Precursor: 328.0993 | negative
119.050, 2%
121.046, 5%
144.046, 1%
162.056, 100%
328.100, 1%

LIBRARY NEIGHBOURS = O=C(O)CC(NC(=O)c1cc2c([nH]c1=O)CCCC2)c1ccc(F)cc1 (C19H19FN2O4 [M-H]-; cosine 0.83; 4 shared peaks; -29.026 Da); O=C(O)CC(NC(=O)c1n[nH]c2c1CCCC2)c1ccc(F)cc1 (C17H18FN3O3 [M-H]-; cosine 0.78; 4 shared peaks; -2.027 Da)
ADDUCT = [M-H]-
NEUTRAL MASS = 329.1063
FORMULA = C18H16FNO4
SMILES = c1cc(F)ccc1C(CC(=O)O)NC(=O)c1ccc2c(c1)CCO2
INSTRUMENT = Bruker timsTOF Pro 2
COLLISION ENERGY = 40 eV
CCS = 196.1
